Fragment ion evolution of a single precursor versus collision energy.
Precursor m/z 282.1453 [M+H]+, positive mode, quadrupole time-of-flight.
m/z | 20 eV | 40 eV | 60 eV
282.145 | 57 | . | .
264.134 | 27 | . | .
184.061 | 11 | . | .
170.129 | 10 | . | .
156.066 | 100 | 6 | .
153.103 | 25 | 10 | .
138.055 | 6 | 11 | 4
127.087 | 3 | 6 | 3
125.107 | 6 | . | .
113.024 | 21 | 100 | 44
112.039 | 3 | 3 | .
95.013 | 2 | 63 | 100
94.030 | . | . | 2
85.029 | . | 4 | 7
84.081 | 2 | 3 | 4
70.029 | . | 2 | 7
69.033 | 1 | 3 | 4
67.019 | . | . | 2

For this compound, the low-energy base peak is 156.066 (C7H10NO3+) and the high-energy base peak is 95.013 (C5H3O2+).
Chemical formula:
C13H19N3O4
Structure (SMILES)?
CC(NC(=O)C1(C(=O)O)CC1)c1nc(C(C)(C)C)no1
Identified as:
1-{[1-(3-tert-butyl-1,2,4-oxadiazol-5-yl)ethyl]carbamoyl}cyclopropane-1-carboxylic acid
